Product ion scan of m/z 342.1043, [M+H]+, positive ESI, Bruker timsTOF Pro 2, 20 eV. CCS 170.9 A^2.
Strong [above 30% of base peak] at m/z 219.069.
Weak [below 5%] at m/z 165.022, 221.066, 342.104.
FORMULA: C15H20ClN3O2S
PRECURSOR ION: C15H21ClN3O2S+
SMILES: CCN(C1CCN(c2c(Cl)cccc2C#N)CC1)S(C)(=O)=O
